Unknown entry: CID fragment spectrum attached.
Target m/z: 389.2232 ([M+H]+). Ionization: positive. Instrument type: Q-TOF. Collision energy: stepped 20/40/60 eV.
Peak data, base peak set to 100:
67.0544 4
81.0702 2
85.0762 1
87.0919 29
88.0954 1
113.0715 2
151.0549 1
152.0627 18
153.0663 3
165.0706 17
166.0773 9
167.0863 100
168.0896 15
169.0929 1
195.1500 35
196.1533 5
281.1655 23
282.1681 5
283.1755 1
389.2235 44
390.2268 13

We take [M+H]+, so the intact neutral weighs 389.2232 - 1.0073 = 388.2159 Da.
Within 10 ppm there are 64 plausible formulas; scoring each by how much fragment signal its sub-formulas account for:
C22H29FN2O3 -0.8 ppm, 82%
C25H28N2O2 +2.2 ppm, 82%
C22H32N2O2S -6.5 ppm, 83%
Tied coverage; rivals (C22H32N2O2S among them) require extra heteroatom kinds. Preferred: C25H28N2O2, +2.2 ppm, RDBE 13.
Given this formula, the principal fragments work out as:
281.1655 C18H21N2O+, loss of C7H8O
195.1500 C11H19N2O+, loss of C14H10O
167.0863 C13H11+, loss of C12H18N2O2
166.0773 C13H10+, loss of C12H19N2O2
165.0706 C13H9+, loss of C12H20N2O2
87.0919 C4H11N2+, loss of C21H18O2
67.0544 C5H7+, loss of C20H22N2O2
Give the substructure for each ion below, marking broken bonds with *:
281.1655 *N1CCN(C(=O)C(c2ccccc2)c2ccccc2)CC1
195.1500 *N1CCN(C(=O)CC2C=CCC2)CC1
167.0863 *C(c1ccccc1)c1ccccc1
166.0773 *C(c1ccccc1)c1ccccc1
Compound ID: 1-{4-[2-(cyclopent-2-en-1-yl)acetyl]piperazin-1-yl}-2,2-diphenylethan-1-one; molecular formula C25H28N2O2; SMILES O=C(CC1C=CCC1)N1CCN(C(=O)C(c2ccccc2)c2ccccc2)CC1
